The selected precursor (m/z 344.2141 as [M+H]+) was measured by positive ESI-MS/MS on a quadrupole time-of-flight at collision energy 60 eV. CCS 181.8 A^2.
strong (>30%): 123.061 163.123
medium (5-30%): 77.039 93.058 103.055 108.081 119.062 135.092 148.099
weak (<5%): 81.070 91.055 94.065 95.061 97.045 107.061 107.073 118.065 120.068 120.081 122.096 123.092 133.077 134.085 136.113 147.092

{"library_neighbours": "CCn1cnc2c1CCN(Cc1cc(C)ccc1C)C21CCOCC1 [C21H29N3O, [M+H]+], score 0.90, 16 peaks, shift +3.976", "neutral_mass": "343.2060", "formula": "C20H26FN3O", "smiles": "CCn1cnc2c1CCN(Cc1cccc(C)c1F)C21CCOCC1", "name": "1-ethyl-5-[(2-fluoro-3-methylphenyl)methyl]-1,5,6,7-tetrahydrospiro[imidazo[4,5-c]pyridine-4,4'-oxane]"}
